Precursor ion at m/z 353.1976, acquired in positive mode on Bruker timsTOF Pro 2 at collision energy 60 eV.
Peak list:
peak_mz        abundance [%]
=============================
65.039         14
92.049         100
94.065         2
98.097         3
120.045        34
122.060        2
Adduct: [M+H]+
Candidate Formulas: C20H24N4O2 (+1.1 ppm), C14H30Cl2N6 (-1.6 ppm), C16H32O6S (-4.6 ppm), C19H28O6 (+4.9 ppm), C20H29FO2S (+8.8 ppm); 40 CHNOPSFCl formulas within 10 ppm
Formula: C20H24N4O2
Fragments: 120.045 C7H6NO+; 98.097 C6H12N+; 92.049 C6H6N+; 65.039 C5H5+
Smiles: Cc1ccncc1C(=O)NCCC1CCN(C(=O)c2cnccc2C)C1
Name: 4-methyl-N-{2-[1-(4-methylpyridine-3-carbonyl)pyrrolidin-3-yl]ethyl}pyridine-3-carboxamide
